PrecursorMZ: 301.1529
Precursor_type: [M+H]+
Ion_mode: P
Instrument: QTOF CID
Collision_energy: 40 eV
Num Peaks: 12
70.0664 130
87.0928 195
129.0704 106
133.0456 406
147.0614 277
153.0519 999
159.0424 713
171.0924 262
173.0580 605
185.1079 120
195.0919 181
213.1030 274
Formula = C15H19F3N2O
Smiles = CC(CC(=O)N1CCC(N)C1)c1ccccc1C(F)(F)F
